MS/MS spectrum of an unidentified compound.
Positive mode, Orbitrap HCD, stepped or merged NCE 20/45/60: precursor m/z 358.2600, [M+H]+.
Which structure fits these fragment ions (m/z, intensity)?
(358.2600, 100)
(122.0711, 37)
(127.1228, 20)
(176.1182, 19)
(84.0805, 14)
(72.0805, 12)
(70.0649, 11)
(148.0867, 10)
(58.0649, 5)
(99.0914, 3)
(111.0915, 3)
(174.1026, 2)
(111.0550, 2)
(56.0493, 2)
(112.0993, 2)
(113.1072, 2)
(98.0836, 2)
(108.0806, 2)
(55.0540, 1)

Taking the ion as [M+H]+, the neutral mass is 358.2600 - 1.0073 = 357.2527 Da.
The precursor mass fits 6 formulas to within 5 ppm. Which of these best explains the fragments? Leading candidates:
C20H31N5O -0.4 ppm, 100%
C20H39NS2 +0.9 ppm, 31%
C15H31F4N5 +3.3 ppm, 50%
C17H32FN5O2 -3.6 ppm, 79%
Formula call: C20H31N5O | -0.4 ppm | RDBE 8
Fragment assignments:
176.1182 C10H14N3+, loss of C10H18N2O
127.1228 C7H15N2+, loss of C13H17N3O
122.0711 C6H8N3+, loss of C14H24N2O
84.0805 C5H10N+, loss of C15H22N4O; tetrahydropyridinium (piperidine type)
72.0805 C4H10N+, loss of C16H22N4O
Structural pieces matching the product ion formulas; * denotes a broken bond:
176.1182 *C1CCN(c2cncc(C)n2)CC1
127.1228 *CN1CCN(CC)CC1
Verdict: C1CN(CC)CCN1CC#CCOC1CCN(c2cncc(C)n2)CC1 (formula C20H31N5O).
